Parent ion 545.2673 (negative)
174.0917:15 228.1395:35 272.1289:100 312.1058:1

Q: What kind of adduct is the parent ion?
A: [2M-H]-
Q: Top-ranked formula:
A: C16H19NO3
Q: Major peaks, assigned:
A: 272.1289 C16H18NO3-; 228.1395 C15H18NO-; 174.0917 C11H12NO-
Q: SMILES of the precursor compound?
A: O=C(O)C1CCN(C(=O)c2ccc3c(c2)CCCC3)C1
Q: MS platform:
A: Bruker timsTOF Pro 2
Q: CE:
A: stepped 20/40/60 eV
Q: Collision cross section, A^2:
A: 280.3
